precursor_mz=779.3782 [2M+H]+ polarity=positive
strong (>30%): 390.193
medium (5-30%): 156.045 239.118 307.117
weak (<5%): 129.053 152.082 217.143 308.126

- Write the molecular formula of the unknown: C22H23N5O2
- What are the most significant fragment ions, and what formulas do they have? 390.193 C22H24N5O2+, 239.118 C15H15N2O+, 156.045 C10H6NO+
- What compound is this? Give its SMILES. O=C(c1cncc2ccccc12)N1CCCC(n2ncc(N3CCC3)cc2=O)C1
- MS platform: Bruker timsTOF Pro 2
- CE: 60 eV
- Collision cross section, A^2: 281.6
